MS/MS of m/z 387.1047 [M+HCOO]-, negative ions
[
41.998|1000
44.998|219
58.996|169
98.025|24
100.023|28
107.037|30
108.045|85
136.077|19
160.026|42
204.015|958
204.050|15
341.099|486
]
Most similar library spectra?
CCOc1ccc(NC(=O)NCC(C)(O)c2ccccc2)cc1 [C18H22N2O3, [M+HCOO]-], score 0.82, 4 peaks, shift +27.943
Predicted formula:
C15H22N2O3S2
Fragment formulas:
341.099 C15H21N2O3S2-, 204.015 C7H10NO2S2-, 41.998 CNO-
Which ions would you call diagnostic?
41.998 = cyanate
Elucidated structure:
CCOc1ccccc1NC(=O)NCC1(O)CSCCSC1
Instrument:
Orbitrap ID-X, MSn scans merged into one pseudo-MS2
Which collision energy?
NCE 15/20/40/60 merged
